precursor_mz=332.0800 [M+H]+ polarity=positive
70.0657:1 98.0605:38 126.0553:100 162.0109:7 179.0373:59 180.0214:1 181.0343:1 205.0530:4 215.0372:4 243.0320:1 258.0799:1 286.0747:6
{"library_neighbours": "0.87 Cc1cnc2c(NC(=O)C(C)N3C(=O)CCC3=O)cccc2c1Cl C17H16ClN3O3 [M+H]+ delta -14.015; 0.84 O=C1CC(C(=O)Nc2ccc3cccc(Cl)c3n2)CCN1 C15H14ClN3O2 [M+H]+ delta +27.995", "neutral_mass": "331.0724", "candidate_formulas": "C16H14ClN3O3 (+1.1 ppm), C9H20Cl2N5O2P (-1.3 ppm), C13H15ClFN3O4 (-2.4 ppm), C17H17NO2S2 (+8.0 ppm), C11H12ClF2N7O (-9.9 ppm); 74 CHNOPSFCl formulas within 10 ppm", "formula": "C16H14ClN3O3", "fragments": "179.0373 C9H8ClN2+; 126.0553 C6H8NO2+; 98.0605 C5H8NO+", "smiles": "CC(C(=O)Nc1cc(Cl)c2ccccc2n1)N1C(=O)CCC1=O", "name": "N-(4-chloroquinolin-2-yl)-2-(2,5-dioxopyrrolidin-1-yl)propanamide", "instrument": "Bruker timsTOF Pro 2", "collision_energy": "40 eV", "ccs": "176.0"}
